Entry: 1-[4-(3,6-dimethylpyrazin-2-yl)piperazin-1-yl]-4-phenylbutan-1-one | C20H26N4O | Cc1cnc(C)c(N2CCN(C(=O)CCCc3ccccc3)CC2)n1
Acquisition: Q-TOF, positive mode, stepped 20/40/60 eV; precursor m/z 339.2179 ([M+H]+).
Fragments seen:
intense (>30%) | 91.055 [C7H7+] 150.103 [C8H12N3+] 193.145 [C10H17N4+] 339.218 [C20H27N4O+]
moderate (5-30%) | 109.077 [C6H9N2+] 129.070 [C10H9+] 147.081 [C10H11O+]
